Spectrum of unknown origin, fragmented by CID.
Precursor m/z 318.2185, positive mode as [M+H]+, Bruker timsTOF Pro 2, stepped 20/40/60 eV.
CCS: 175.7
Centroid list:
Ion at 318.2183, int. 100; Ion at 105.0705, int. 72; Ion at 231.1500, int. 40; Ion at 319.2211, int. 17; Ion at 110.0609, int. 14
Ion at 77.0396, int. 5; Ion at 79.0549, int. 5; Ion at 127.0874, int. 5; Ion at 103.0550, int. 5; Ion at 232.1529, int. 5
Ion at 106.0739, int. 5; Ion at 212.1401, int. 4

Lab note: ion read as [M+H]+, so M = 318.2185 - 1.0073 = 317.2112 Da.
Formula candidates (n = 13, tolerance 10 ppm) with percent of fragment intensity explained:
C11H27N9S +0.7 ppm, 49%
C18H27N3O2 +2.8 ppm, 88%
C11H24FN9O +7.7 ppm, 83%
C23H27N -9.9 ppm, 50%
The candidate C18H27N3O2 wins on explained fragment intensity; error +2.8 ppm, RDBE 7.
Main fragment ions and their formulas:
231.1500 C14H19N2O+, loss of morpholine (C4H9NO)
212.1401 C10H18N3O2+, loss of C8H10
127.0874 C6H11N2O+, loss of C12H17NO
110.0609 C6H8NO+, loss of C12H20N2O
105.0705 C8H9+, loss of C10H19N3O2
103.0550 C8H7+, loss of C10H21N3O2
79.0549 C6H7+, loss of C12H21N3O2
77.0396 C6H5+, loss of C12H23N3O2; phenyl
Annotation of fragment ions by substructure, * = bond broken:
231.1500 *CCN1CC(NCc2ccccc2C)CC1=O
212.1401 *NC1CC(=O)N(CCN2CCOCC2)C1
110.0609 *CCN1CC(*)CC1=O
105.0705 *Cc1ccccc1C
Candidate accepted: Cc1ccccc1CNC1CC(=O)N(CCN2CCOCC2)C1, C18H27N3O2.
